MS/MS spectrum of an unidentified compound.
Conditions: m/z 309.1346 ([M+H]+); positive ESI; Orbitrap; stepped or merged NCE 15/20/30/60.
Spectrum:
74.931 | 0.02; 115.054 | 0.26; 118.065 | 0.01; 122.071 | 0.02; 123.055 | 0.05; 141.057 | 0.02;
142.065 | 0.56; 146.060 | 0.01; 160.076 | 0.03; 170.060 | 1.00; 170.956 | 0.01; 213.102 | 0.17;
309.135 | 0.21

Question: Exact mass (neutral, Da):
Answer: 308.1273
Question: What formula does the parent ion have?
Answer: C17H17N4O2+
Question: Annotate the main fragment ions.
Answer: 213.102 C13H13N2O+, 170.060 C11H8NO+, 142.065 C10H8N+, 123.055 C6H7N2O+
Question: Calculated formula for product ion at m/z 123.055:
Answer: C6H7N2O+
Question: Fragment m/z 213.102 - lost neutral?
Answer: C4H4N2O
Question: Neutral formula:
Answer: C17H16N4O2
Question: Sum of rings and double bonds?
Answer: 12
Question: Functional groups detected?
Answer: amide; benzene ring
Question: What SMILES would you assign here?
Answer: O=C(NCCn1ncccc1=O)c1ccc(-n2cccc2)cc1
